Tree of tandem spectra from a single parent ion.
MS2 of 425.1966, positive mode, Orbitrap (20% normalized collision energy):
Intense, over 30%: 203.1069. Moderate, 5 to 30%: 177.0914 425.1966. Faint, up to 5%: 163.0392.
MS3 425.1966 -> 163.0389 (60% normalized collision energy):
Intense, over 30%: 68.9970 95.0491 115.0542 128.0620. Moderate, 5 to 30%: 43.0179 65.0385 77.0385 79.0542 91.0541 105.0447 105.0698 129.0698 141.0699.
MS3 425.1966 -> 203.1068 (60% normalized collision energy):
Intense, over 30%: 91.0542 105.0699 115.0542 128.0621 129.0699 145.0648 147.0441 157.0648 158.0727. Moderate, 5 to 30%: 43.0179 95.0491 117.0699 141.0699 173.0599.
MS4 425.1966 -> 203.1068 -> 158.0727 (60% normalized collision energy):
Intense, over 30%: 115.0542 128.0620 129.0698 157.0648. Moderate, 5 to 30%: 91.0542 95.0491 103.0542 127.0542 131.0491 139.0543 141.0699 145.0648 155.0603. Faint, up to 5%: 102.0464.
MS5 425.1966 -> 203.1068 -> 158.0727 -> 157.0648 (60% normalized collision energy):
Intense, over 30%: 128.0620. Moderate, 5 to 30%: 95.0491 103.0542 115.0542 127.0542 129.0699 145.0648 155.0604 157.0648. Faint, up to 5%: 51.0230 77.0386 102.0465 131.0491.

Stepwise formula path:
C25H29O6+ -(C16H22O3)-> C9H7O3+
C25H29O6+ -(C12H14O4)-> C13H15O2+ -(C2H5O)-> C11H10O+ -(H)-> C11H9O+
ADDUCT: [M+H]+
FORMULA: C25H28O6
SMILES: c1c(O)c(C(=O)Cc2ccc3c(c2OC)C=CC(C)(C)O3)cc2c1OC(C)(C)C(O)C2
NAME: Dihydromunduletone
